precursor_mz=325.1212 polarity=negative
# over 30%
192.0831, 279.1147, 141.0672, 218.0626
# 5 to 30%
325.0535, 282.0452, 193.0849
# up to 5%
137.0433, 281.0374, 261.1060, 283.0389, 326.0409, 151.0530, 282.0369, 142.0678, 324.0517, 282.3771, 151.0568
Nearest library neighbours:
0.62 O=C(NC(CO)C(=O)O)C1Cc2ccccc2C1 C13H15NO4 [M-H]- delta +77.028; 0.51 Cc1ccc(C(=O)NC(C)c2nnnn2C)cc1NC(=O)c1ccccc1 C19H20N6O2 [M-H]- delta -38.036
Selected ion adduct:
[M+HCOO]-
Empirical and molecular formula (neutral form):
C14H17FN2O3
Precursor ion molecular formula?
C15H18FN2O5-
Main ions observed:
279.1147 C14H16FN2O3-; 218.0626 C12H9FNO2-; 192.0831 C11H11FNO-
RDB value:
7
Structure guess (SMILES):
Cc1c(C(C)NC(=O)NCCO)oc2ccc(F)cc12
Instrument:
Bruker timsTOF Pro 2
Which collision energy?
20 eV
CCS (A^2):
177.1
